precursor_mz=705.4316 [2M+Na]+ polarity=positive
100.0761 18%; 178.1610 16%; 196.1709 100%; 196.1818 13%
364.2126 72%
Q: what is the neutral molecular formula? C19H27N5O
List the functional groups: alcohol; tertiary amine; benzene ring; pyrrolidine
Candidate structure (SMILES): CC1(O)CCCCC1C1CCCN1Cc1nnnn1-c1ccccc1
Instrument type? Bruker timsTOF Pro 2
CE: 60 eV
CCS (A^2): 267.9
